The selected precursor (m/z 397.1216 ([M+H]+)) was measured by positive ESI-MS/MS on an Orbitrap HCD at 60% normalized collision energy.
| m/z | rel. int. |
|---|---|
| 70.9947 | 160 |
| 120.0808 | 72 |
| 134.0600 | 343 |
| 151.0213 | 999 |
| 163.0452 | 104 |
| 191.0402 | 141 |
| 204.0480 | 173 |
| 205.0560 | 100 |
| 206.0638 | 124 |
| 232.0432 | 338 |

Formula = C21H20N2O4S
Diagnostic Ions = 120.0808 = phenylalanine immonium
Groups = carboxylic acid, amide, methoxy, benzene ring, thiazole
Smiles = c1(-c2nc(C)c(C(=O)NC(Cc3ccccc3)C(=O)O)s2)cccc(OC)c1
Name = EiM08-12838
